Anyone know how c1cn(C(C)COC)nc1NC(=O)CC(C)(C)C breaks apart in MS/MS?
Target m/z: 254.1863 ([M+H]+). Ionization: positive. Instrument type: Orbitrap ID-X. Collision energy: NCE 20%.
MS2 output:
**small [below 5%]** 116.1067 [C6H14NO+],139.0188
**medium [5-30%]** 73.0644 [C4H9O+],182.1289 [C9H16N3O+],236.1761 [C13H22N3O+]
**large [above 30% of base peak]** 254.1865 [C13H24N3O2+]
